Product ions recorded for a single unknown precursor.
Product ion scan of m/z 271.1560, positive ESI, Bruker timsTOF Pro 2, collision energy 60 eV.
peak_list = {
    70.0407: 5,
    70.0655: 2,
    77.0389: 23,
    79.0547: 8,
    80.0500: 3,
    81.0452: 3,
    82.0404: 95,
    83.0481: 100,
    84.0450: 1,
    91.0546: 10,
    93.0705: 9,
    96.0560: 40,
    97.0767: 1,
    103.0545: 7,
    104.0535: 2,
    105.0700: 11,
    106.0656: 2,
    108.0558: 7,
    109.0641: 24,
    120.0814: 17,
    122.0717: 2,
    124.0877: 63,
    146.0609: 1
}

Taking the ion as [M+H]+, the neutral mass is 271.1560 - 1.0073 = 270.1487 Da.
Neutral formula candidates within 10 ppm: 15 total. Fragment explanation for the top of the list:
C12H19FN4O2 -1.8 ppm, 99%
C15H18N4O +2.5 ppm, 99%
C13H23N2O2P -3.7 ppm, 38%
C14H23ClN2O -4.3 ppm, 36%
C8H15FN10 +8.2 ppm, 99%
Fragment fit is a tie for C15H18N4O and C8H15FN10. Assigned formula C15H18N4O (+2.5 ppm, RDBE 9).
Which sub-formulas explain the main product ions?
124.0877 C6H10N3+, loss of C9H9NO
120.0814 C8H10N+, loss of C7H9N3O
105.0700 C8H9+, loss of C7H10N4O
96.0560 C4H6N3+, loss of C11H13NO
91.0546 C7H7+, loss of C8H12N4O
82.0404 C3H4N3+, loss of C12H15NO
77.0389 C6H5+, loss of C9H14N4O; phenyl
Matched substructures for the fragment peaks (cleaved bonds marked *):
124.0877 *c1nnc2n1CCCC2
120.0814 *Nc1ccc(C)c(C)c1
105.0700 *c1ccc(C)c(C)c1
We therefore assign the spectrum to Cc1ccc(NC(=O)c2nnc3n2CCCC3)cc1C, a compound of formula C15H18N4O.
